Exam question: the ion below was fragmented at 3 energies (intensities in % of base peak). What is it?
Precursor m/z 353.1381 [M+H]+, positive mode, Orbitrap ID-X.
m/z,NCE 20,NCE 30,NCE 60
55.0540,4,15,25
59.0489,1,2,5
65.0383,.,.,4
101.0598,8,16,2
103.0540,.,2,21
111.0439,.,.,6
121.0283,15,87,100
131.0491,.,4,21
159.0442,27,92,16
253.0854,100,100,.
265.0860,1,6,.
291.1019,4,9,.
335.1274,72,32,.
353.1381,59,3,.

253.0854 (C16H13O3+) dominates at low energy and 121.0283 (C7H5O2+) at high energy.
Q: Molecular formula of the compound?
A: C21H20O5
Q: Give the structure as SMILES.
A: c1cc(C(=O)c2ccc(OCCCCC(=O)O)cc2)ccc1OCC#C
